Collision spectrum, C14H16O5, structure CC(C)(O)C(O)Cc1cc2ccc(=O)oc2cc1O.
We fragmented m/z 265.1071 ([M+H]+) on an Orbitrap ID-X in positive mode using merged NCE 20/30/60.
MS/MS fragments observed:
Large: 176.0469; 247.0966; 265.1071
Medium: 91.0540; 119.0490; 147.0440; 148.0518; 175.0391; 213.0549; 229.0861
Small: 103.0540; 214.0626
